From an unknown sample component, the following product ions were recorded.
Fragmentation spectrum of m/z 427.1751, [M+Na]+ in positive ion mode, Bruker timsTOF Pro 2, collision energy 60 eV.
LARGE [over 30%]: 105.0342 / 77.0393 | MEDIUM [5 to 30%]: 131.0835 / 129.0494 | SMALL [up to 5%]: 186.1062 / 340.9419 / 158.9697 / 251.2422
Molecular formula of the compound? C23H24N4O3. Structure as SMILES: C1(c2nc(C(C)CNC(=O)c3ccccc3)no2)CCN(Cc2ccccc2)C1=O.
